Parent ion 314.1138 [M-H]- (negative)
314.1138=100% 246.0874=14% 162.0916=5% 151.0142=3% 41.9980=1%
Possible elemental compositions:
C10H18N7O3P (+0.6 ppm), C10H26N3O2PS2 (+2.1 ppm), C16H17N3O4 (-2.6 ppm); 20 CHNOPSFCl formulas within 5 ppm
What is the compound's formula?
C16H17N3O4
Identify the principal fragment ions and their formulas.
246.0874 C12H12N3O3-; 162.0916 C10H12NO-; 151.0142 C6H3N2O3-
Structure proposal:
C(=O)(NNC(=O)c1ccc(NC(=O)CCC)cc1)c1ccco1
Instrument:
Orbitrap ID-X
Collision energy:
NCE 20
